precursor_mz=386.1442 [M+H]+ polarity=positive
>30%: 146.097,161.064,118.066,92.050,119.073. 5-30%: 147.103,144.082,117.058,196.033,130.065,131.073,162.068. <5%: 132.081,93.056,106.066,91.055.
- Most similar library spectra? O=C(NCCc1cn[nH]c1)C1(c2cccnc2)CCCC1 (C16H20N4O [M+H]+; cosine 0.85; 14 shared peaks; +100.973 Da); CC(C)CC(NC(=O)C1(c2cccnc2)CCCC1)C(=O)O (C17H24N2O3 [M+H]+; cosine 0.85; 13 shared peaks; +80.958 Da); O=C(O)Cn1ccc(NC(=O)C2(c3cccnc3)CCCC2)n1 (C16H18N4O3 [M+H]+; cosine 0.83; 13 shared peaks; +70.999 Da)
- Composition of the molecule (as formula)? C21H21ClFN3O
- The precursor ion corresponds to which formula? C21H22ClFN3O+
- What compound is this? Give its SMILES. O=C(NCCc1c[nH]c2cc(F)c(Cl)cc12)C1(c2cccnc2)CCCC1
- Instrument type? Bruker timsTOF Pro 2
- Energy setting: 60 eV
- CCS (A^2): 181.4
